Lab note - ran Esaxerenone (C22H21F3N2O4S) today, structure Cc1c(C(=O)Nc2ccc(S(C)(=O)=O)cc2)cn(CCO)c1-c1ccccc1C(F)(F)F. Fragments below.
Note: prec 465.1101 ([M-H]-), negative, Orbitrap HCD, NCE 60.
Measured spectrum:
strong (>30%): 68.995 155.004 170.027 286.110
medium (5-30%): 122.024 168.081 184.056 224.068
